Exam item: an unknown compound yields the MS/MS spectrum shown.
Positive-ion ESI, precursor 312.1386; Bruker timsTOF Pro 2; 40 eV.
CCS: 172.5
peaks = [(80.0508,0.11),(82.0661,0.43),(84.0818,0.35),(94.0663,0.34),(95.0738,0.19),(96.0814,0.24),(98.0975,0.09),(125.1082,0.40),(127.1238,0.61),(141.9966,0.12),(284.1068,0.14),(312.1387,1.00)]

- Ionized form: [M+H]+
- Elemental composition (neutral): C14H21N3O3S
- Putative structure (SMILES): CCOc1ccncc1S(=O)(=O)N1CC2CN(C)CC2C1
